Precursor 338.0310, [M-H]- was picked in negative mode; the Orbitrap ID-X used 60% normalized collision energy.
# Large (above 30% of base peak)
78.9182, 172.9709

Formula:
C14H15BrFN3O
Which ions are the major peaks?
78.9182 Br-
Output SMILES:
Cc1nn(CCC(=O)Nc2ccc(F)cc2)c(C)c1Br
